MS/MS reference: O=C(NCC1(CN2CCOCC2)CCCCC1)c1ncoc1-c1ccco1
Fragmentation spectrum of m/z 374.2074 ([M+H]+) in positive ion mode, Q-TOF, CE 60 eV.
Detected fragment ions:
mz                 relative abundance
162.019            100
106.030            60
134.025            12
100.077            10
78.035             5
95.014             3
196.170            3
109.102            2
CCS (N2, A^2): 185.6
